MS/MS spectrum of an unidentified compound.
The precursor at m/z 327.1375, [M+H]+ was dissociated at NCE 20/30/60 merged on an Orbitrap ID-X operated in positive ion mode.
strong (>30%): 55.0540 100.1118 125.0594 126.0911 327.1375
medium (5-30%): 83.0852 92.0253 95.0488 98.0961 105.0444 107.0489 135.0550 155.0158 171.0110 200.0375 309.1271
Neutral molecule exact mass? 326.1300
Top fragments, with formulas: 309.1271 C15H21N2O3S+; 171.0110 C7H7O3S+; 126.0911 C7H12NO+; 100.1118 C6H14N+; 98.0961 C6H12N+; 95.0488 C6H7O+; 83.0852 C6H11+; 55.0540 C4H7+
Formula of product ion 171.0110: C7H7O3S+
Losses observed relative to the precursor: H2O (water) to 309.1271
Which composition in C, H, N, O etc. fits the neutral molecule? C15H22N2O4S
What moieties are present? amide, methoxy, sulfonamide, benzene ring
Compound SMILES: COc1cccc(S(=O)(=O)NCC(=O)N2CCCCCC2)c1
